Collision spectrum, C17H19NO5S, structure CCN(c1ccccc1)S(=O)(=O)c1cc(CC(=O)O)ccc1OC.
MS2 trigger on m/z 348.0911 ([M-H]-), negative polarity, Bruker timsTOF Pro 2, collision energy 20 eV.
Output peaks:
  productMz=168.996, intensity=304, id=C7H5O3S-
  productMz=184.021, intensity=292
  productMz=289.077, intensity=1000, id=C15H15NO3S-
  productMz=289.086, intensity=146, id=C16H17O3S-
  productMz=290.098, intensity=71
  productMz=304.101, intensity=25, id=C16H18NO3S-
CCS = 251.4
